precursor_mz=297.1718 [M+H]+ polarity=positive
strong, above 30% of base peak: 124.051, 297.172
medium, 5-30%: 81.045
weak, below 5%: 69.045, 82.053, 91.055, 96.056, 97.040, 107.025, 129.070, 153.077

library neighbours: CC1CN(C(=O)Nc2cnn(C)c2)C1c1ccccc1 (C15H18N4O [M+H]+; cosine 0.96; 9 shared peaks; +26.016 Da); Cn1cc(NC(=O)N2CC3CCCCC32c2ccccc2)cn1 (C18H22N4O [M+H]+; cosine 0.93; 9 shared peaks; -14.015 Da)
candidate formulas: C14H21FN4O2 (-1.1 ppm), C17H20N4O (+2.7 ppm), C17H28S2 (+4.3 ppm), C12H26FN2O3P (-6.7 ppm); 20 CHNOPSFCl formulas within 10 ppm
formula: C17H20N4O
fragments: 124.051 C5H6N3O+; 91.055 C7H7+; 81.045 C4H5N2+
smiles: Cn1cc(NC(=O)N2CC3(CCC3)C2c2ccccc2)cn1
instrument: Bruker timsTOF Pro 2
collision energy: 20/40/60 eV combined
ccs: 179.0
